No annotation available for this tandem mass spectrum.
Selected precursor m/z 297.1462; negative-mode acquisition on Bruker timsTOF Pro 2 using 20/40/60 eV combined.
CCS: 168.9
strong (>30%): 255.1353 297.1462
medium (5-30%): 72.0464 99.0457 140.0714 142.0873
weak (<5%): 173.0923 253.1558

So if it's [M-H]-, the molecule itself is 297.1462 + 1.0073 = 298.1535 Da.
The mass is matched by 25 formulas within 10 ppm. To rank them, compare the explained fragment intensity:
C14H22N2O5 +2.0 ppm, 100%
C9H23ClN6O3 +4.9 ppm, 100%
C8H23N6O4P +5.5 ppm, 100%
Result: C14H22N2O5 (+2.0 ppm, RDBE 5). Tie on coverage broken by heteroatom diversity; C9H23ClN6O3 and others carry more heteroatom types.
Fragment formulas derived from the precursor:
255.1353 C12H19N2O4-, loss of ketene (C2H2O)
142.0873 C7H12NO2-, loss of C7H9NO3
140.0714 C7H10NO2-, loss of C7H11NO3
99.0457 C5H7O2-, loss of C9H14N2O3
72.0464 C3H6NO-, loss of C11H15NO4
The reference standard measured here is 2-{N-[(4-cyclobutanecarbonylmorpholin-2-yl)methyl]acetamido}acetic acid, C14H22N2O5, CC(=O)N(CC(=O)O)CC1CN(C(=O)C2CCC2)CCO1.
